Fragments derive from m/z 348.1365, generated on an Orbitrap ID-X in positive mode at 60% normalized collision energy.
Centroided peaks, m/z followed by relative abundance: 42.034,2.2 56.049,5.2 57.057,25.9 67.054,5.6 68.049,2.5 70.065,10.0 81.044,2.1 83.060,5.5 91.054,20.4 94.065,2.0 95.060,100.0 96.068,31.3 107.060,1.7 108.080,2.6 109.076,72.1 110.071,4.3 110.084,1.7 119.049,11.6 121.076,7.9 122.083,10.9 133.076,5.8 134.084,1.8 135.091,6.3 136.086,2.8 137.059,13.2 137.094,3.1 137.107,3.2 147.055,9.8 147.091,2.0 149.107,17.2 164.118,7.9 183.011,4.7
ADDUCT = [M+H]+
FRAGMENTS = 109.076 C6H9N2+; 96.068 C5H8N2+; 95.060 C5H7N2+; 91.054 C7H7+; 57.057 C3H7N+
FORMULA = C17H21N3O3S
SMILES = CC(=O)c1cccc(S(=O)(=O)N2CCCC(c3ccn(C)n3)C2)c1
